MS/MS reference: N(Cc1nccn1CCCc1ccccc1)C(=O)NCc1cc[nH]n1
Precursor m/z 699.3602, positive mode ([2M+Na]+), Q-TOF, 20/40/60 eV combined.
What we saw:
mz 175.0585 | int 2 | ann C6H8N4NaO+
mz 238.1334 | int 4
mz 361.1729 | int 100 | ann C18H22N6NaO+
CCS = 259.4
